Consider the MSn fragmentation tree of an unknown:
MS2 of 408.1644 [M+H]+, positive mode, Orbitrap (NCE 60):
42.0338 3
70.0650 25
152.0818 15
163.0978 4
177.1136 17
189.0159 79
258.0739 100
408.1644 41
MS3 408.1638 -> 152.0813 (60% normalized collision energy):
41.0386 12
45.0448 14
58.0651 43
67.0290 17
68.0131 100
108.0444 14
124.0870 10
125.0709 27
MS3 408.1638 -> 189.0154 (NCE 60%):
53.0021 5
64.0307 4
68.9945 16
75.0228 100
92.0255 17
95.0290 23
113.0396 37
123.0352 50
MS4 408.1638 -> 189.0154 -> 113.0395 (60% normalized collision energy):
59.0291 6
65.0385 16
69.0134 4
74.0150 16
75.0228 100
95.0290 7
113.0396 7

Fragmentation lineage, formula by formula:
C19H21F3N5O2+ -(C11H17N5)-> C8H4F3O2+
formula	C19H20F3N5O2
smiles	CC1CN=C2C=C(N3CCN(C(=O)c4cccc(OC(F)(F)F)c4)CC3)N=CN21
name	1-{3-METHYL-2H,3H-IMIDAZO[1,2-C]PYRIMIDIN-7-YL}-4-[3-(TRIFLUOROMETHOXY)BENZOYL]PIPERAZINE
